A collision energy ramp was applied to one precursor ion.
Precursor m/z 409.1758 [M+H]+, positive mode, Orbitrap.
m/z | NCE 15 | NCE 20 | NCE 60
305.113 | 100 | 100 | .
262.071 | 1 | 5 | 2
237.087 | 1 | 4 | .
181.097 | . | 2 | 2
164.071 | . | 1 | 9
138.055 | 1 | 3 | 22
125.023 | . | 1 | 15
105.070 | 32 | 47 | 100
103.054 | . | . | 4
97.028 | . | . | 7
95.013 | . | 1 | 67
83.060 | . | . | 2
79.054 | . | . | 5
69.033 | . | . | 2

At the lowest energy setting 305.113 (C15H17N2O5+) is the base peak; at the highest, 105.070 (C8H9+) is.
{"fragments": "305.113 C15H17N2O5+; 138.055 C7H8NO2+; 125.023 C6H5O3+; 105.070 C8H9+; 95.013 C5H3O2+", "formula": "C23H24N2O5", "smiles": "CC(Oc1coc(CN2CCN(C(=O)c3ccco3)CC2)cc1=O)c1ccccc1"}
